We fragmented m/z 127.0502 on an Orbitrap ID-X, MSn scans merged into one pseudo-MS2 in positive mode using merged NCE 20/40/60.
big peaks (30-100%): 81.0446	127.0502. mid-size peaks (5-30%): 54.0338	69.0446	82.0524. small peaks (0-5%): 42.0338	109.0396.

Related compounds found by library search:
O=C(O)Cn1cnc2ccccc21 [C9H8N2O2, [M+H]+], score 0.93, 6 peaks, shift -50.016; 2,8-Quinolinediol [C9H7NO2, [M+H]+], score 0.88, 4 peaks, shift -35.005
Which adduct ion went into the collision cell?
[M+H]+
Which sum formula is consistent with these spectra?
C5H6N2O2
Can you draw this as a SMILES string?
O=C(O)Cn1ccnc1
Library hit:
1-Imidazoleacetic acid
